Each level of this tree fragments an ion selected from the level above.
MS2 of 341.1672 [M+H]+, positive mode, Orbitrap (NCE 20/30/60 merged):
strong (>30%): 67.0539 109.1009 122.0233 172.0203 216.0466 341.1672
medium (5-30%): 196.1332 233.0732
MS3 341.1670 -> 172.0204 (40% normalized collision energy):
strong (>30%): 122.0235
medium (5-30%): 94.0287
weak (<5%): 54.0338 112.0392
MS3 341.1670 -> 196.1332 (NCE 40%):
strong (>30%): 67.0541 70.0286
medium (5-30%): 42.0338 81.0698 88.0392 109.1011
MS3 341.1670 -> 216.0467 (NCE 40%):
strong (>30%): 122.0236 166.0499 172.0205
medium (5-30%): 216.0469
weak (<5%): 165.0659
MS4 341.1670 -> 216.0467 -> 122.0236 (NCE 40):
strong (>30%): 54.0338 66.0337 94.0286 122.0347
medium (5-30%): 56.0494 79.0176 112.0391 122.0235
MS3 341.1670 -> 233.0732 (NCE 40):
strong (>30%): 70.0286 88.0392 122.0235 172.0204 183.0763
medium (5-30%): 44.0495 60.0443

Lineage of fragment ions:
C17H23F2N2O3+ -(C10H19NO)-> C7H4F2NO2+
C17H23F2N2O3+ -(C6H5F2NO)-> C11H18NO2+
C17H23F2N2O3+ -(C8H15N)-> C9H8F2NO3+ -(C3H4F2O)-> C6H4NO2+
C17H23F2N2O3+ -(C8H12)-> C9H11F2N2O3+
- MolecularFormula: C17H22F2N2O3
- Identify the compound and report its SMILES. c1(OC(F)F)ccc(C(=O)N2CCOC3(CCCCCC3)C2)cn1
